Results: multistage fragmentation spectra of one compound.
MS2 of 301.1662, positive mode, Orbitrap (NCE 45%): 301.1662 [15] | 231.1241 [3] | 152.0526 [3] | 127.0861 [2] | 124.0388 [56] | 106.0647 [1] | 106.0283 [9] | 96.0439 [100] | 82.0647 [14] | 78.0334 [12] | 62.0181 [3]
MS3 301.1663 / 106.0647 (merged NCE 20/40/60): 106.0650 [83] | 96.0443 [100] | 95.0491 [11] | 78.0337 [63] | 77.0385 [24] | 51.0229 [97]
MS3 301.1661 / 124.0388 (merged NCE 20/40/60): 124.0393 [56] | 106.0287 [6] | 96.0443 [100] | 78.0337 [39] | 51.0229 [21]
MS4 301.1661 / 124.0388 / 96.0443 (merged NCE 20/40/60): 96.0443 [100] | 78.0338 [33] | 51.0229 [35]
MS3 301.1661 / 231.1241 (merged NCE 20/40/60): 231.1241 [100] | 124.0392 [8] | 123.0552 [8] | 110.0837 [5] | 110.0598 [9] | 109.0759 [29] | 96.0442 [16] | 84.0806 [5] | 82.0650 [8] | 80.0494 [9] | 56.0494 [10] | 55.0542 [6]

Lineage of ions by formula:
C16H21N4O2+, minus C4H6O gives C12H15N4O+
1. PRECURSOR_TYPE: [M+H]+
2. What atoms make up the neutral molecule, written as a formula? C16H20N4O2
3. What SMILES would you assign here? N1(C(=O)c2ccccn2)CCC(c2nnc(C(C)C)o2)CC1
